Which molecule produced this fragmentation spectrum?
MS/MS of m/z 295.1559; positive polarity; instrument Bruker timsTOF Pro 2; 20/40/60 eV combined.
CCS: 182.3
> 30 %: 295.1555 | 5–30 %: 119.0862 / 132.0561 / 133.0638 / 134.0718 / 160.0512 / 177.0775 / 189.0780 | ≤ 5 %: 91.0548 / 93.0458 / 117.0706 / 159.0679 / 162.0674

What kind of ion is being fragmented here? [M+H]+
What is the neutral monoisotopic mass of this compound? 294.1481
Which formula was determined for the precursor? C17H19N4O+
Formula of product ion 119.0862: C9H11+
Which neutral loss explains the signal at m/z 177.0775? C9H10
Write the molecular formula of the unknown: C17H18N4O
Give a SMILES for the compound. Cc1ccc(CNC(=O)c2cnc3c(c2)ncn3C)c(C)c1
Molecule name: N-[(2,4-dimethylphenyl)methyl]-3-methyl-3H-imidazo[4,5-b]pyridine-6-carboxamide
